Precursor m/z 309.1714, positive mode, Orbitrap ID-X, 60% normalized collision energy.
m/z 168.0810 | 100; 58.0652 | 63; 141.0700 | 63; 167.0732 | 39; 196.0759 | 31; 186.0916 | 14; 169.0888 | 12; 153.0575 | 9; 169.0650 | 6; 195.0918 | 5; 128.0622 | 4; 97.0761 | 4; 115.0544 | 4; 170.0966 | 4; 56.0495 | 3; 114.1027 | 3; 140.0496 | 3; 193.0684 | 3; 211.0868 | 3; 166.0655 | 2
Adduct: [M+H]+
Formula: C18H20N4O
Fragments: 168.0810 C12H10N+; 167.0732 C12H9N+; 58.0652 C3H8N+
Groups: secondary amine; benzene ring; pyridine
Smiles: C(C)(Cc1noc(-c2ccc(-c3ccccc3)nc2C)n1)NC
